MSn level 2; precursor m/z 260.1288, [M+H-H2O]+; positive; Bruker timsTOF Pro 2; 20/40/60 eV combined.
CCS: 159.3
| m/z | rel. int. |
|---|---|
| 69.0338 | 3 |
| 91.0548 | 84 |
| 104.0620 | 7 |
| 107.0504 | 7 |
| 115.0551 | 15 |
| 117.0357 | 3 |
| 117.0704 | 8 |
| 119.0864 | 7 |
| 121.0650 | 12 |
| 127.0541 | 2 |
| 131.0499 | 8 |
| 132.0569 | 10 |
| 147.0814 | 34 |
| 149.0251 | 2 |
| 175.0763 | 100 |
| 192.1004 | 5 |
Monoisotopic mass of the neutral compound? 277.1314
Proposed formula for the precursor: C15H18NO3+
Major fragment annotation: 175.0763 C11H11O2+; 147.0814 C10H11O+; 91.0548 C7H7+
Formula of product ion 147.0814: C10H11O+
Name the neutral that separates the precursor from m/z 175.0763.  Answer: C4H7NO
Which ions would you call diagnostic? 91.0548 = benzyl/tropylium
Formula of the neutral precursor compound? C15H19NO4
IHD? 7
Annotated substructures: carboxylic acid, amide, methoxy, benzene ring
Annotated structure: COc1ccccc1CC(CNC(=O)C1CC1)C(=O)O
